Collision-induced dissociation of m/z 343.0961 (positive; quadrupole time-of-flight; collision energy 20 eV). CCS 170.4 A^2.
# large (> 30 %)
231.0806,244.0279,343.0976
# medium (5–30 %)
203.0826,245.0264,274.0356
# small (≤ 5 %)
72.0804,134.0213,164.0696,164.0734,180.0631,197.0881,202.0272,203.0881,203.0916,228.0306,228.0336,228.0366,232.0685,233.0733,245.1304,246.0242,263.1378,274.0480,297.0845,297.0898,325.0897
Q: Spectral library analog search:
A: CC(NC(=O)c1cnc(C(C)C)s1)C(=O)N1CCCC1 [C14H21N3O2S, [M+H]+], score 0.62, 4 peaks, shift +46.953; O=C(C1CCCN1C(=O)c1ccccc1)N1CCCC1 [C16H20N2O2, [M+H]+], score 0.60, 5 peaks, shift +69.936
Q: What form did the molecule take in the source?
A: [M+H]+
Q: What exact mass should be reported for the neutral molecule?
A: 342.0886
Q: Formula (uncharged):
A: C14H18N2O6S
Q: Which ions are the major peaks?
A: 297.0898 C13H17N2O4S+, 244.0279 C9H10NO5S+, 231.0806 C9H15N2O3S+
Q: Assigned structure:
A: O=C(O)c1ccc(S(=O)(=O)N2CCCC2C(=O)N2CCCC2)o1
